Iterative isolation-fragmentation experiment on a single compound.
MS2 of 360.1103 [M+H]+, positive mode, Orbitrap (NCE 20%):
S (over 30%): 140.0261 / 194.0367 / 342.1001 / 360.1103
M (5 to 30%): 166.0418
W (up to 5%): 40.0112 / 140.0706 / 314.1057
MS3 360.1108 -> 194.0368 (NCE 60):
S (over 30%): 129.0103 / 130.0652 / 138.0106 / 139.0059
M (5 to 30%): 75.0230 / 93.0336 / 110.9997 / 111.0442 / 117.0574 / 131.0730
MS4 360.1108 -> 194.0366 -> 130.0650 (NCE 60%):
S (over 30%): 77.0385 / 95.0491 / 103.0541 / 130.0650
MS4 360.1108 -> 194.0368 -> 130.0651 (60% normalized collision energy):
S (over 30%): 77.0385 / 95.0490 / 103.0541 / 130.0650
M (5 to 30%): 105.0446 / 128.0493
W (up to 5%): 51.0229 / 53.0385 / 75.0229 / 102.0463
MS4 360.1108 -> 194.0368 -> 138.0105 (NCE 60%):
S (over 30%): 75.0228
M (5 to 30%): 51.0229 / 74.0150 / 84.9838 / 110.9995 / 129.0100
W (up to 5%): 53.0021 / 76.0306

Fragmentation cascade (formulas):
C18H19ClN3O3+ -(C8H10N2O2)-> C10H9ClNO+ -(CHClO)-> C9H8N+
C18H19ClN3O3+ -(C8H10N2O2)-> C10H9ClNO+ -(CHClO)-> C9H8N+
C18H19ClN3O3+ -(C8H10N2O2)-> C10H9ClNO+ -(C3H4O)-> C7H5ClN+
Empirical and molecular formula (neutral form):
C18H18ClN3O3
What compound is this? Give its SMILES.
O=C(NC1CCN(c2ccccc2Cl)C1=O)c1onc2c1CCCC2
